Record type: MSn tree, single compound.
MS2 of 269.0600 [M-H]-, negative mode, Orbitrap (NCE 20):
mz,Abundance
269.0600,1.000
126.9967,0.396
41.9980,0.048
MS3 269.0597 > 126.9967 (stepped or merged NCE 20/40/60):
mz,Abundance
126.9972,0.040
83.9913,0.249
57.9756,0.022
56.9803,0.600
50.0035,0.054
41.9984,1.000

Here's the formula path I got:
C11H13N2O4S- -(C7H10O3)-> C4H3N2OS-
FORMULA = C11H14N2O4S
SMILES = O=C(NCC1(C(=O)O)CCOCC1)c1cscn1
NAME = 4-{[(1,3-thiazol-4-yl)formamido]methyl}oxane-4-carboxylic acid
